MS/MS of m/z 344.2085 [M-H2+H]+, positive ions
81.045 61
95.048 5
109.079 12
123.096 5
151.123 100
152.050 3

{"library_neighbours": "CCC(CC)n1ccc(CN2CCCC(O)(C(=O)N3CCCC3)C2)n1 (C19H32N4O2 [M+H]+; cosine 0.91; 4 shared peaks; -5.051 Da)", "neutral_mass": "345.2165", "formula": "C18H27N5O2", "fragments": "151.123 C9H15N2+, 95.048 C6H7O+, 81.045 C4H5N2+", "rdbe": "8", "smiles": "CCC(CC)n1ccc(CN2CC3COCC3(c3nnc(C)o3)C2)n1", "instrument": "Bruker timsTOF Pro 2", "collision_energy": "20/40/60 eV combined", "ccs": "188.2"}
